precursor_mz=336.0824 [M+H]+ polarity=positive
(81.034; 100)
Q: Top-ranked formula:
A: C15H14FN3O3S
Q: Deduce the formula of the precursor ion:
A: C15H15FN3O3S+
Q: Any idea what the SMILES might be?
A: n1cn(C)cc1S(=O)(=O)N(Cc1ccco1)c1ccccc1F
Q: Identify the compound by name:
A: N-(2-fluorophenyl)-N-[(furan-2-yl)methyl]-1-methyl-1H-imidazole-4-sulfonamide
Q: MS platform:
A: Bruker timsTOF Pro 2
Q: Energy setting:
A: 60 eV
Q: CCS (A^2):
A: 167.1
